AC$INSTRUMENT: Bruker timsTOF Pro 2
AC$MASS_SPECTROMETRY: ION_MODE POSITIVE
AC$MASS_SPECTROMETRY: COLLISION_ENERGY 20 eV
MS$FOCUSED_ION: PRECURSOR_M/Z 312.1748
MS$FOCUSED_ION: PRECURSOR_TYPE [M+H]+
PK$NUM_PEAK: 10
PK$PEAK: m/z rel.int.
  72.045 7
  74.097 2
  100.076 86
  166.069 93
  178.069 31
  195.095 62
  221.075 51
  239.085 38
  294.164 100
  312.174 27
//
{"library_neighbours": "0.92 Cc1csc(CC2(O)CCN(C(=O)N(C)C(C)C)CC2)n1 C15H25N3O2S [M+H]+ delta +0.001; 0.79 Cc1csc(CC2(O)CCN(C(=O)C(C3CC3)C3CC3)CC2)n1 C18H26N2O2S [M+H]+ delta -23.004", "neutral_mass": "311.1667", "formula": "C15H25N3O2S", "fragments": "294.164 C15H24N3OS+; 166.069 C9H12NS+; 100.076 C5H10NO+", "neutral_losses": "H2O (water) to 294.164", "smiles": "CCN(CC)C(=O)N1CCC(O)(Cc2nc(C)cs2)CC1", "name": "N,N-diethyl-4-hydroxy-4-[(4-methyl-1,3-thiazol-2-yl)methyl]piperidine-1-carboxamide"}
